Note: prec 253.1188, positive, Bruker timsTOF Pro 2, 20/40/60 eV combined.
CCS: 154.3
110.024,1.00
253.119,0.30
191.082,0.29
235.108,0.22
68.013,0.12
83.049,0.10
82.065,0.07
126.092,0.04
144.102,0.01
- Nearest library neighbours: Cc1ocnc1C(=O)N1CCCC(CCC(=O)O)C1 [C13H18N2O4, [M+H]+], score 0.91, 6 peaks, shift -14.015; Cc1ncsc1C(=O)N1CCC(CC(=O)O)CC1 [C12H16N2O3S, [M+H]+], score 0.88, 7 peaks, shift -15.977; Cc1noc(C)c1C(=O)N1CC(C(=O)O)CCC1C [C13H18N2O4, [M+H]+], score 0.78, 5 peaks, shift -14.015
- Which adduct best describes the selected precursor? [M+H]+
- Candidate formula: C12H16N2O4
- Identify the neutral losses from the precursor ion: H2O (water) to 235.108
- Write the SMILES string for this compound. Cc1ocnc1C(=O)N1CCC(CC(=O)O)CC1
